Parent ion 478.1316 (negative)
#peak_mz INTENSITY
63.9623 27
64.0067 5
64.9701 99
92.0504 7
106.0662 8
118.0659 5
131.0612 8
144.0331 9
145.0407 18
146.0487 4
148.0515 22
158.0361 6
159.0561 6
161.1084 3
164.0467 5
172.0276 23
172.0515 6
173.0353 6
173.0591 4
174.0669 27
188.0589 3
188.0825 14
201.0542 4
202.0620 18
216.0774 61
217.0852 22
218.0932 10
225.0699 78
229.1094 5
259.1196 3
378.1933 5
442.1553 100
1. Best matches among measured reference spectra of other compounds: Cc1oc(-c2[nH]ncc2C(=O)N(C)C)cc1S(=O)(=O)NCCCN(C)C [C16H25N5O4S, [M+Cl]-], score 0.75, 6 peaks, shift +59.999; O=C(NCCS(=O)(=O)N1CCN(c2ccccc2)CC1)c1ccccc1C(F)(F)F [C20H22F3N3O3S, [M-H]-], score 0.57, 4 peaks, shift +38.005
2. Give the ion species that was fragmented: [M+Cl]-
3. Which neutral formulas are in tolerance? C21H25N5O4S (-1.2 ppm), C22H26N3O5P (+2.7 ppm), C23H27Cl2N5 (-4.9 ppm); 101 CHNOPSFCl formulas within 5 ppm
4. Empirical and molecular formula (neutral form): C21H25N5O4S
5. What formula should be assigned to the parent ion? C21H25ClN5O4S-
6. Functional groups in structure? amide, aniline nitrogen, sulfonamide, benzene ring, piperazine, furan, pyrazole
7. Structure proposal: Cc1oc(-c2[nH]ncc2C(=O)N(C)C)cc1S(=O)(=O)N1CCN(c2ccccc2)CC1
8. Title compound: N,N-DIMETHYL-5-{5-METHYL-4-[(4-PHENYLPIPERAZIN-1-YL)SULFONYL]FURAN-2-YL}-1H-PYRAZOLE-4-CARBOXAMIDE
9. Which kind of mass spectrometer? Orbitrap ID-X, MSn scans merged into one pseudo-MS2
10. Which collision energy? merged NCE 15/20/40/60
